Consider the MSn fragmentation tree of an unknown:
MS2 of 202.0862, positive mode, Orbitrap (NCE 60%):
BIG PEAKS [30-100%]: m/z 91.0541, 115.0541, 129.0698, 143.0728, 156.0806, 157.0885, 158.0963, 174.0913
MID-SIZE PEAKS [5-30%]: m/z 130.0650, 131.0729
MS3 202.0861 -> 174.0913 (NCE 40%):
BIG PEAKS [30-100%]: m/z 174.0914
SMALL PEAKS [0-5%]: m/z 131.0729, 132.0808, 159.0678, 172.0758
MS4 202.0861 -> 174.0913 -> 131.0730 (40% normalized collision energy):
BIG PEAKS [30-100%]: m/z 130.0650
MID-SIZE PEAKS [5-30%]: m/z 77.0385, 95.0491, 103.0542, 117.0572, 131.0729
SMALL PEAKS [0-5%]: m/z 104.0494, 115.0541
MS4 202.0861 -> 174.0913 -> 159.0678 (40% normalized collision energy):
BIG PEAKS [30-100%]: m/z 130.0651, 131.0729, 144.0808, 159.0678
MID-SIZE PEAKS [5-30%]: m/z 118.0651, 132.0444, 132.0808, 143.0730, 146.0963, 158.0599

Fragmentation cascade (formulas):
C12H12NO2+ -(CO)-> C11H12NO+ -(C2H3O)-> C9H9N+
C12H12NO2+ -(CO)-> C11H12NO+ -(CH3)-> C10H9NO+
{"adduct": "[M+H]+", "formula": "C12H11NO2", "smiles": "Cc1nc2ccccc2c(C(=O)O)c1C"}
